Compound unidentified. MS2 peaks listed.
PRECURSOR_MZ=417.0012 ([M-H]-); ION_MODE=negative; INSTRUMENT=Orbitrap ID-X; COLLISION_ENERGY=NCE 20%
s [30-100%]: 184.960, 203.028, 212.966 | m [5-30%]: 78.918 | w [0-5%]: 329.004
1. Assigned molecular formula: C17H15BrN4O2S
2. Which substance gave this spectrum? KH7
3. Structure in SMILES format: N(N=Cc1cc(Br)ccc1O)C(=O)C(C)Sc1nc2ccccc2[nH]1
